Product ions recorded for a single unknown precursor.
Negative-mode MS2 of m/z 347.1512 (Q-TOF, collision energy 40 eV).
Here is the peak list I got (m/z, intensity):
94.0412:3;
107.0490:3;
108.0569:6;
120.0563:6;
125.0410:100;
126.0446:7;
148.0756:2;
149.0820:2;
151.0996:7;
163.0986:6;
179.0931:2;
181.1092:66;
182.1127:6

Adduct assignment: [M-H]-
Which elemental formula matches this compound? C17H21FN4O3
Structure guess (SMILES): Cc1ccc(F)c(OCC(=O)N(C)CC2OCCC2c2ncn[nH]2)c1
